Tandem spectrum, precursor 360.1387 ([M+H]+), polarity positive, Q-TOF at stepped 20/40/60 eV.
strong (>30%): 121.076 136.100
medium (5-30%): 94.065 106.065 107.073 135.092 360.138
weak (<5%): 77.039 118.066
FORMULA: C18H21N3O3S
SMILES: CN(C)c1ccccc1NS(=O)(=O)c1ccc2c(c1)C(C)(C)C(=O)N2
